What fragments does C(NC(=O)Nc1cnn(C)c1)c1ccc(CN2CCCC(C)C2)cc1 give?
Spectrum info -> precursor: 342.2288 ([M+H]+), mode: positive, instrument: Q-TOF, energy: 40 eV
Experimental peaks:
mz,intensity
77.039,52
91.055,131
93.070,398
98.072,611
120.081,999
124.051,49
146.061,150
243.125,97
